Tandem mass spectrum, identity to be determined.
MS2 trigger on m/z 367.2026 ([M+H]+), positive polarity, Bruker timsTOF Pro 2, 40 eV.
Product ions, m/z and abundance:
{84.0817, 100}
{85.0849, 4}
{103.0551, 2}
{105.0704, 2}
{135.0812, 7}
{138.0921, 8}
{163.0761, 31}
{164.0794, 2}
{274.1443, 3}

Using [M+H]+, the arithmetic 367.2026 - 1.0073 gives 366.1953 Da for M.
We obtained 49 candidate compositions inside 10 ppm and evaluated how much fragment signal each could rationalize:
C19H27FN2O4 -0.4 ppm, 31%
C22H26N2O3 +2.7 ppm, 31%
C16H27N6O2P +5.5 ppm, 33%
C19H30N2O3S -6.5 ppm, 31%
C15H23FN8O2 +6.9 ppm, 33%
Rather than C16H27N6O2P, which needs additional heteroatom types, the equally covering C22H26N2O3 is selected (+2.7 ppm, RDBE 11).
Taking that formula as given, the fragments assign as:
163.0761 C10H11O2+, loss of C12H16N2O
138.0921 C8H12NO+, loss of C14H15NO2
135.0812 C9H11O+, loss of C13H16N2O2
84.0817 C5H10N+, loss of C17H17NO3; tetrahydropyridinium (piperidine type)
The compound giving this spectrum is 1-(6-methoxy-3,4-dihydro-2H-1-benzopyran-3-carbonyl)-N-phenylpiperidin-3-amine, C22H26N2O3, SMILES COc1ccc2c(c1)CC(C(=O)N1CCCC(Nc3ccccc3)C1)CO2.
